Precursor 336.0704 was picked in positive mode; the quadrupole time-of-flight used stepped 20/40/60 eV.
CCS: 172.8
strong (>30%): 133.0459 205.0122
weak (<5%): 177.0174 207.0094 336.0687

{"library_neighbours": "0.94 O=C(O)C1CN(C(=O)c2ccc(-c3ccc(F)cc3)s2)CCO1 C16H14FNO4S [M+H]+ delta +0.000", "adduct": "[M+H]+", "formula": "C16H14FNO4S", "fragments": "205.0122 C11H6FOS+", "groups": "carboxylic acid, amide, benzene ring, morpholine, thiophene, aryl fluoride", "smiles": "O=C(O)C1CN(C(=O)c2ccc(-c3ccccc3F)s2)CCO1"}
